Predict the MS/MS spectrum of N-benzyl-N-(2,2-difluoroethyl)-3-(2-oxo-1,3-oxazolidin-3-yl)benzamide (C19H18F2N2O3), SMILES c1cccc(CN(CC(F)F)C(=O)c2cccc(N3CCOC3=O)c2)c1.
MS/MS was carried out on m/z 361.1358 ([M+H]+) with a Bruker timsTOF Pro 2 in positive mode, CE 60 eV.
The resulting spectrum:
Dominant: 91.0542 [C7H7+]
Intermediate: 99.0014, 126.0369, 226.0741
CCS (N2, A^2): 190.7
